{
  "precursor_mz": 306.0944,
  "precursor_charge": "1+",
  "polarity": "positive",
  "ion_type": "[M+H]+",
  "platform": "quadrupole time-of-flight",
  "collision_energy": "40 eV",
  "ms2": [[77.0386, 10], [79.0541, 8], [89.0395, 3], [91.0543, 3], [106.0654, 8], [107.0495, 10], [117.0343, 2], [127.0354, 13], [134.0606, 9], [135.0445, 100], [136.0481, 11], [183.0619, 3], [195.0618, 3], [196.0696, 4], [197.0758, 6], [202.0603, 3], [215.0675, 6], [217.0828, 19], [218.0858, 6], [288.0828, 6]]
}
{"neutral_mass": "305.0863", "diagnostic_ions": "91.0543 = benzyl/tropylium, 77.0386 = phenyl", "formula": "C16H13F2NO3", "rdbe": "10", "groups": "carboxylic acid; amide; benzene ring; aryl fluoride", "smiles": "O=C(Cc1ccc(F)c(F)c1)NCc1cccc(C(=O)O)c1"}
